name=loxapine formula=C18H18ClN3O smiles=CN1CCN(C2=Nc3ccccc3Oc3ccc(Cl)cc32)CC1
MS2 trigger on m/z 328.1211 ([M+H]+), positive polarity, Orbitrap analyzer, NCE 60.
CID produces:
42.0338 13
58.0651 12
84.0807 19
104.0494 4
118.0650 6
119.0729 5
164.0494 9
193.0520 100
200.0259 14
207.0915 4
208.0994 6
210.0548 4
220.0503 3
228.0209 26
235.0864 10
244.0520 3
254.0334 2
271.0628 87
297.0785 8
